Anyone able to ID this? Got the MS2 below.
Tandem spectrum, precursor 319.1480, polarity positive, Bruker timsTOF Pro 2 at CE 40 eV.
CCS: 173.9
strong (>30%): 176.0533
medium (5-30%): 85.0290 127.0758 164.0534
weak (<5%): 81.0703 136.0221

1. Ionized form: [M+H]+
2. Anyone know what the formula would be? C17H22N2O2S
3. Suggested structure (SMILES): CC(CNC(=O)CCC1CCCO1)c1nc2ccccc2s1
